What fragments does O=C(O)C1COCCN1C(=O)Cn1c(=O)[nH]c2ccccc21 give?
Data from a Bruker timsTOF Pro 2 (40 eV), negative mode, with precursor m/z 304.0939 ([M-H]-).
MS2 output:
117.045;10 (C7H5N2-),130.051;10 (C5H8NO3-),132.033;16 (C7H4N2O-),145.041;100 (C8H5N2O-),147.057;52 (C8H7N2O-),173.036;3 (C9H5N2O2-),191.046;2
Collision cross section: 170.5
